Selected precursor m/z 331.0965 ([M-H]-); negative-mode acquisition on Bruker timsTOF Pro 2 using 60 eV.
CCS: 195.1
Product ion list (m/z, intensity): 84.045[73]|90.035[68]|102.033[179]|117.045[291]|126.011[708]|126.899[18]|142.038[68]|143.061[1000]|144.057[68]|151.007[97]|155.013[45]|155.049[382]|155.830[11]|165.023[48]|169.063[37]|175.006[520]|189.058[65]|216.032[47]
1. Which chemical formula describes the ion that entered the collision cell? C16H16ClN4O2-
2. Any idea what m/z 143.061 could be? C9H7N2-
3. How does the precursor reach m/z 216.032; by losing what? C5H9NO2
4. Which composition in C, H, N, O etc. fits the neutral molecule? C16H17ClN4O2
5. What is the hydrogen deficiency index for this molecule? 10
6. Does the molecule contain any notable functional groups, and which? amide, benzene ring, pyrazole, aryl chloride
7. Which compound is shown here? N-[1-(3-chlorophenyl)-3-methyl-1H-pyrazol-5-yl]-2-(cyclopropylformamido)acetamide
8. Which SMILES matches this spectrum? Cc1cc(NC(=O)CNC(=O)C2CC2)n(-c2cccc(Cl)c2)n1
